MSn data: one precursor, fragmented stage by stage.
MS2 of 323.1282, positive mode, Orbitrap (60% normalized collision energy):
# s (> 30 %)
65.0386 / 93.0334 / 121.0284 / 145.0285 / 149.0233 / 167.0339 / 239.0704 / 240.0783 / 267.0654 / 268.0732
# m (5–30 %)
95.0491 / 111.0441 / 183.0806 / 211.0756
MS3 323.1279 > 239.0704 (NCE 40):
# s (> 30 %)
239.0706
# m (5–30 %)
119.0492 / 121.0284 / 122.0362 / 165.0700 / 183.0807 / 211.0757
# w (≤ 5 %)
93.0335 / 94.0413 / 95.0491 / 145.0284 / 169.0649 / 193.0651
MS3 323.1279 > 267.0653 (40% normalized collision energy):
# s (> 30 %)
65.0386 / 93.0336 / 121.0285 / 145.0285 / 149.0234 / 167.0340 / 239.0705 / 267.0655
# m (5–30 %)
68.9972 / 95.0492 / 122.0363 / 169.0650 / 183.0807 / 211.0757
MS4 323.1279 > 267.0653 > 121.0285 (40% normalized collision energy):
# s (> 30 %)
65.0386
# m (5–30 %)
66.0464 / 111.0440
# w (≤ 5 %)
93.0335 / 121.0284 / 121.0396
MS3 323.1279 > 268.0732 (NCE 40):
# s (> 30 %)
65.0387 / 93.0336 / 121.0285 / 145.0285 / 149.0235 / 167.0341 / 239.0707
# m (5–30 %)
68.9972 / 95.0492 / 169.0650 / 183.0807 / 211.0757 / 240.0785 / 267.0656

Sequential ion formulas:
C20H19O4+ -(C5H8O)-> C15H11O3+
C20H19O4+ -(C4H8)-> C16H11O4+
C20H19O4+ -(C4H7)-> C16H12O4+
Adduct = [M+H]+
Formula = C20H18O4
Class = Flavonoids / Flavones
Np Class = Shikimates and Phenylpropanoids > Flavonoids > Flavones
Smiles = CC(C)=CCc1cc2c(=O)cc(-c3ccc(O)cc3)oc2cc1O
Name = Licoflavone A
Main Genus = Glycyrrhiza
